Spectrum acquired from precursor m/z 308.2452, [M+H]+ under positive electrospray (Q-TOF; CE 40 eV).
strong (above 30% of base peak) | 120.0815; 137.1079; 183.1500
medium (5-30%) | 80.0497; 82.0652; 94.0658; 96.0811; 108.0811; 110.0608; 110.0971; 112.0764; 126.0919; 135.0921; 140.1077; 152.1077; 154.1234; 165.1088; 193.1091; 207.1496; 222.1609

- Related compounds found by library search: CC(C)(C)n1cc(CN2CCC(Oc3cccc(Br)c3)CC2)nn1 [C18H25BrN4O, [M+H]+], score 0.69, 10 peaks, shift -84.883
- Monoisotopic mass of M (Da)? 307.2372
- Write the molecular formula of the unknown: C16H29N5O
- Determine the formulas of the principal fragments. 193.1091 C9H13N4O+; 183.1500 C10H19N2O+; 137.1079 C8H13N2+; 120.0815 C8H10N+; 112.0764 C6H10NO+
- What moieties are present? amide; tertiary amine; piperidine
- SMILES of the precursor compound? CCCNC(=O)C1CCN(Cc2cn(C(C)(C)C)nn2)CC1
